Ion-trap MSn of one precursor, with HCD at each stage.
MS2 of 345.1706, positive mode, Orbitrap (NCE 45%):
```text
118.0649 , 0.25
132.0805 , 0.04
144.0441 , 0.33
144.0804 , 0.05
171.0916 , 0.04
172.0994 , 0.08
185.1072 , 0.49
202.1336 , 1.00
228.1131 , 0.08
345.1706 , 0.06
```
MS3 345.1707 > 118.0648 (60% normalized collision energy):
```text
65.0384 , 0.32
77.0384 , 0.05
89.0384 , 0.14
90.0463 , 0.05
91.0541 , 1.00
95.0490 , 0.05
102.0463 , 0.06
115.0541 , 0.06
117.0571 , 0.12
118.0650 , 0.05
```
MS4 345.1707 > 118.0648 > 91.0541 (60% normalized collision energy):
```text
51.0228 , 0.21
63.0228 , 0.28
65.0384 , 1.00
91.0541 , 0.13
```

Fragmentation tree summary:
C21H21N4O+ -(C13H13N3O)-> C8H8N+ -(CHN)-> C7H7+
1. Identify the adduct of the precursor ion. [M+H]+
2. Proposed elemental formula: C21H20N4O
3. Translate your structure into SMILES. Cn1nccc1-c1ccc(CCNC(=O)c2cc3ccccc3[nH]2)cc1
4. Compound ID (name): N-{2-[4-(1-methyl-1H-pyrazol-5-yl)phenyl]ethyl}-1H-indole-2-carboxamide
